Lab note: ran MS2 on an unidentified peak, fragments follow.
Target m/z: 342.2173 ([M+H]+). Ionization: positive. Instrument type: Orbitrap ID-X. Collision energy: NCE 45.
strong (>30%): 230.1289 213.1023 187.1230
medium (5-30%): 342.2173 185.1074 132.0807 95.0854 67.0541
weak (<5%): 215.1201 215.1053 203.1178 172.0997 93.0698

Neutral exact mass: 341.2103. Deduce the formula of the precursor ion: C20H28N3O2+. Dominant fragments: 230.1289 C13H16N3O+, 213.1023 C13H13N2O+, 187.1230 C12H15N2+, 185.1074 C12H13N2+, 95.0854 C7H11+, 67.0541 C5H7+. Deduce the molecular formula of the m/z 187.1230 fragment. C12H15N2+. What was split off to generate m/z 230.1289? C7H12O. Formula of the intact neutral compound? C20H27N3O2. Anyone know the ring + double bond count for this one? 9. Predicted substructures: amide; alcohol; benzene ring. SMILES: CCc1nc2ccc(C(=O)NC3CCC(CO)CC3)cc2nc1CC. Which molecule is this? 2,3-diethyl-N-[(1s,4s)-4-(hydroxymethyl)cyclohexyl]quinoxaline-6-carboxamide.
